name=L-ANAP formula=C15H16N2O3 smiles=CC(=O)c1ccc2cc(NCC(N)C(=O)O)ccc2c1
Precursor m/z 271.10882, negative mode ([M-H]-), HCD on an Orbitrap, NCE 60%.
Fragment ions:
dominant, above 30% of base peak: m/z 184.07655 141.05826
intermediate, 5-30%: m/z 142.06602
minor, below 5%: m/z 74.02434 144.04532
